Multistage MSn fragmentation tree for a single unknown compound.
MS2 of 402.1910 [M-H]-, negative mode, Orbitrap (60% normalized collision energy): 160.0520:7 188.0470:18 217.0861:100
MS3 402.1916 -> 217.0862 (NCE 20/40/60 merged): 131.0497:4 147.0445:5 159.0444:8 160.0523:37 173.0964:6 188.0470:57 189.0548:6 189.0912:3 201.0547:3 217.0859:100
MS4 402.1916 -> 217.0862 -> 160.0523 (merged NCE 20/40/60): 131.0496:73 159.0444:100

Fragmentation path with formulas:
C22H28NO6- -(C9H15NO3)-> C13H13O3- -(C3H5O)-> C10H8O2-
FORMULA	C22H29NO6
SMILES	CCCc1cc(=O)oc2c(C)c(OC(C)C(=O)NC(C(=O)O)C(C)CC)ccc12
NAME	EiM07-16925
